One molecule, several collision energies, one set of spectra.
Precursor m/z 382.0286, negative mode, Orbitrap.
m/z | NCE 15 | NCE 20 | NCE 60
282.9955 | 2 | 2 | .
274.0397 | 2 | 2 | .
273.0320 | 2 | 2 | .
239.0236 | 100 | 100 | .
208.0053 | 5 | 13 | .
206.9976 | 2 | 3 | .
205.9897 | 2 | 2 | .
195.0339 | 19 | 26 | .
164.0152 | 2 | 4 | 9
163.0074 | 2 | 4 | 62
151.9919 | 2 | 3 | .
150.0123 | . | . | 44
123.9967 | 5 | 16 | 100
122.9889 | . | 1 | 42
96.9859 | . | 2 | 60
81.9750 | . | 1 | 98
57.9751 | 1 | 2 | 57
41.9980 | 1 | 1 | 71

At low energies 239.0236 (C8H7N4O3S-) dominates the spectrum; 123.9967 (C4H2N3S-) does so at high energies.
{"adduct": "[M-H]-", "fragments": "239.0236 C8H7N4O3S-; 150.0123 C6H4N3S-; 123.9967 C4H2N3S-; 122.9889 C4HN3S-; 96.9859 C3HN2S-; 81.9750 C3NS-; 57.9751 CNS-; 41.9980 CNO-", "formula": "C13H13N5O5S2", "class": "Lactams / Beta lactams", "smiles": "CON=C(C(=O)NC1C(=O)N2C(C(=O)O)=CCSC12)c1csc(N)n1", "name": "ceftizoxime"}
